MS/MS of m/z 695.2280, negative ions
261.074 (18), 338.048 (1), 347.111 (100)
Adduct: [2M-H]-
Formula: C19H18F2O4
Precursor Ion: C38H35F4O8-
Instrument: Bruker timsTOF Pro 2
Collision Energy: 20 eV
Ccs: 241.8
